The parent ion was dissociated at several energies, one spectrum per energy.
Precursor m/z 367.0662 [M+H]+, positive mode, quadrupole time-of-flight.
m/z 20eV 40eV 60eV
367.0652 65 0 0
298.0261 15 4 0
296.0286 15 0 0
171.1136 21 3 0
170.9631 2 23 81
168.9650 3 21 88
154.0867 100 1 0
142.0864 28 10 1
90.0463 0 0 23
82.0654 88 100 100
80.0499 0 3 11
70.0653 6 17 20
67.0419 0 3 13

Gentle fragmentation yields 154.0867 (C8H12NO2+) as the main ion, while stronger fragmentation makes 82.0654 (C5H8N+) the main ion.
Which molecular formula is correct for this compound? C16H19BrN2O3. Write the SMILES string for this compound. CC1OC2(CCN(C(=O)Cc3ccc(Br)cc3)CC2)NC1=O.
